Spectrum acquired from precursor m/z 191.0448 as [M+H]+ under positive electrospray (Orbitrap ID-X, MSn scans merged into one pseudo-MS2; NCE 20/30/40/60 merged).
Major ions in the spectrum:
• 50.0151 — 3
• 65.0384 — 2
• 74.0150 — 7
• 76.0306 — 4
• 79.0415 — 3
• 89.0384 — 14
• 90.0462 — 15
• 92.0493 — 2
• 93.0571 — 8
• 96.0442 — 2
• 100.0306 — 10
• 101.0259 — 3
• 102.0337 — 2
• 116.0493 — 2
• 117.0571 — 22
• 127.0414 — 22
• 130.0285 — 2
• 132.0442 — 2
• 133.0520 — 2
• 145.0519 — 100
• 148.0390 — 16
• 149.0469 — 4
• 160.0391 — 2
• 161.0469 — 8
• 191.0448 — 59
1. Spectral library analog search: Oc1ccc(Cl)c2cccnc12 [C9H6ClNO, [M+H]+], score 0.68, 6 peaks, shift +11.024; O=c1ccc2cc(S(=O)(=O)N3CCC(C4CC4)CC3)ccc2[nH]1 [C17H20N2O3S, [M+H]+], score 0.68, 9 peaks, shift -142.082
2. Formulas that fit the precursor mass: C7H8F2N2S (-0.5 ppm), C6H10ClF3O (+1.6 ppm), C9H6N2O3 (-1.7 ppm), C5H10F3O2P (+2.5 ppm)
3. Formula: C9H6N2O3
4. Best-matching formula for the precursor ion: C9H7N2O3+
5. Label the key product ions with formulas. 145.0519 C9H7NO+; 127.0414 C9H5N+; 117.0571 C8H7N+
6. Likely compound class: Quinolines and derivatives / Nitroquinolines and derivatives
7. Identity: Nitroxoline
8. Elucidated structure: c1(O)ccc([N+](=O)[O-])c2cccnc12
